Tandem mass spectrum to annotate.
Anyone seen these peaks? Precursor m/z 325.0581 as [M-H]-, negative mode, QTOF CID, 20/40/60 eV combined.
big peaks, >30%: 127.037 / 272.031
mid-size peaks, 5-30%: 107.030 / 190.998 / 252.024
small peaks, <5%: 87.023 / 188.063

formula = C13H12F2N4O2S
smiles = Fc1cc(S(=O)(=O)Nc2ccn(CCC#N)n2)c(F)cc1C
